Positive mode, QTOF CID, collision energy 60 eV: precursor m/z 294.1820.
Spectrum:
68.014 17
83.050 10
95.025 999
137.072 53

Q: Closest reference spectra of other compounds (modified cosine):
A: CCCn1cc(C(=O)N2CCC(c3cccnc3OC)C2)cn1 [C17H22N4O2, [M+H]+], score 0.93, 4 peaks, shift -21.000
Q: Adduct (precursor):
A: [M+H]+
Q: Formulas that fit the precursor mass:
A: C8H23N9OS (+0.3 ppm), C15H23N3O3 (+2.7 ppm), C13H28NO4P (-3.0 ppm); 14 CHNOPSFCl formulas within 10 ppm
Q: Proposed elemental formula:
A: C15H23N3O3
Q: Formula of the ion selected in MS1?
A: C15H24N3O3+
Q: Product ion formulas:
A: 137.072 C7H9N2O+; 95.025 C4H3N2O+
Q: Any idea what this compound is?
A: 7-methyl-9-[1-(propan-2-yl)-1H-imidazole-4-carbonyl]-2,6-dioxa-9-azaspiro[4.5]decane
Q: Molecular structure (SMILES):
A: CC1CN(C(=O)c2cn(C(C)C)cn2)CC2(CCOC2)O1
